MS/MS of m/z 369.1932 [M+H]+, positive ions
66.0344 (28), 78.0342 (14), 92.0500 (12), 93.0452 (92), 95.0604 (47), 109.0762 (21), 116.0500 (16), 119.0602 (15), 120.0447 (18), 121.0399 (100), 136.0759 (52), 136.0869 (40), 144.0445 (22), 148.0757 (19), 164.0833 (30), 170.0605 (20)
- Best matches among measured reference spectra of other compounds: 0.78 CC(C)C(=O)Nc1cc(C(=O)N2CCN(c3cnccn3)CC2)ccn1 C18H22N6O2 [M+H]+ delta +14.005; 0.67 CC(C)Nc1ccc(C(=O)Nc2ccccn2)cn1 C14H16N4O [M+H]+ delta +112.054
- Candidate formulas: C20H24N4O3 (+2.9 ppm), C8H24F4N10S (+4.6 ppm), C17H34ClO4P (-6.5 ppm); 56 CHNOPSFCl formulas within 10 ppm
- Formula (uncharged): C20H24N4O3
- Can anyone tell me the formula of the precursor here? C20H25N4O3+
- Inferred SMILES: CC(C)C(=O)Nc1cc(C(=O)N2CCN(c3cccc(O)c3)CC2)ccn1
- Instrument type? Bruker timsTOF Pro 2
- Energy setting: 60 eV
- Collision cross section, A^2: 188.6
